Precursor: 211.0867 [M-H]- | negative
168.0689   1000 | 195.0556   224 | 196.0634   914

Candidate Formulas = C8H12F4N2 (+1.5 ppm), C6H9FN8 (+2.6 ppm), C13H12N2O (-4.7 ppm); 4 CHNOPSFCl formulas within 5 ppm
Formula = C13H12N2O
Fragments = 196.0634 C12H8N2O-; 195.0556 C12H7N2O-; 168.0689 C11H8N2-
Class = Alkaloids and derivatives > Harmala alkaloids
Np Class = Alkaloids; Tryptophan alkaloids
Smiles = COc1ccc2c(c1)[nH]c1c(C)nccc12
Name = Harmine
Main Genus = Peganum
Instrument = Orbitrap ID-X
Collision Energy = NCE 60
